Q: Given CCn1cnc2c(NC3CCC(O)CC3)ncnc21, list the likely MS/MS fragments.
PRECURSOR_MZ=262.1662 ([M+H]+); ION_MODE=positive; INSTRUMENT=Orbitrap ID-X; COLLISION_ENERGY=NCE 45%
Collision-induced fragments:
+ up to 5%: m/z 79.054
++ 5 to 30%: m/z 81.070
+++ over 30%: m/z 136.062 / 164.093
